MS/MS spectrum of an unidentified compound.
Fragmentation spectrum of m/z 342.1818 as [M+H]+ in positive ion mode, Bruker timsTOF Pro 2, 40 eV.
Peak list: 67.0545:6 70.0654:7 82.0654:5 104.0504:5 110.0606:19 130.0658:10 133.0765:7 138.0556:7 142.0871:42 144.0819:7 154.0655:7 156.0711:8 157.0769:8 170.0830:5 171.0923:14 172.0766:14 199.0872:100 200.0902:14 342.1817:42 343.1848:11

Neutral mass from [M+H]+: 342.1818 - 1.0073 = 341.1745 Da.
40 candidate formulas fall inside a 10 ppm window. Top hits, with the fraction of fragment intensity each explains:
C10H25FN7O3P +1.4 ppm, 79%
C19H23N3O3 +1.7 ppm, 89%
C9H21F2N9O3 +2.9 ppm, 81%
Best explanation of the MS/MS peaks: C19H23N3O3 (+1.7 ppm, RDBE 10).
Assigned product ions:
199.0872 C12H11N2O+, loss of C7H13NO2
171.0923 C11H11N2+, loss of C8H13NO3
157.0769 C10H9N2+, loss of C9H15NO3
142.0871 C7H12NO2+, loss of C12H12N2O
110.0606 C6H8NO+, loss of C13H16N2O2
Substructures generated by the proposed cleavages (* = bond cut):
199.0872 *C(=O)c1c(C)nn(-c2ccccc2)c1C
171.0923 *c1c(C)nn(-c2ccccc2)c1C
142.0871 *N1CCC(C(=O)OC)CC1
Answer: C19H23N3O3, COC(=O)C1CCN(C(=O)c2c(C)nn(-c3ccccc3)c2C)CC1
